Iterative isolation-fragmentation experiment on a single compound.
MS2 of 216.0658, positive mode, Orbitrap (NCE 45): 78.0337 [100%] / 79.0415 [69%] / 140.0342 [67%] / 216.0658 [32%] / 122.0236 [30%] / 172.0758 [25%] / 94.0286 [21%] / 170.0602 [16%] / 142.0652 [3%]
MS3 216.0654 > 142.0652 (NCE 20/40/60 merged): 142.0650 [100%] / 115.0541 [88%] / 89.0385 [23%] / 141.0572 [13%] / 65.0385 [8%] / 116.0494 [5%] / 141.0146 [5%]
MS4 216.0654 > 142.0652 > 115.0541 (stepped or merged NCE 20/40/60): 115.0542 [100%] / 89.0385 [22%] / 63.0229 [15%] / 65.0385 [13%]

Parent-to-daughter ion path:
C12H10NO3+ -(C2H2O3)-> C10H8N+ -(CHN)-> C9H7+
Question: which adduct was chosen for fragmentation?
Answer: [M+H]+
Question: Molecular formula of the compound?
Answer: C12H9NO3
Question: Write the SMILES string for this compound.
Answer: c1ccccc1Oc1cnccc1C(=O)O
Question: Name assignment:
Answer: 3-phenoxypyridine-4-carboxylic acid
